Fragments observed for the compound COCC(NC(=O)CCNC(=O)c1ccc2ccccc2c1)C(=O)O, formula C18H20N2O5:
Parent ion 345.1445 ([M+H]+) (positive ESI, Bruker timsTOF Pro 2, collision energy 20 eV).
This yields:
155.049 52 C11H7O+
174.077 3 C7H12NO4+
184.076 6 C12H10NO+
226.087 100 C14H12NO2+
345.145 5 C18H21N2O5+
CCS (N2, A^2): 188.7
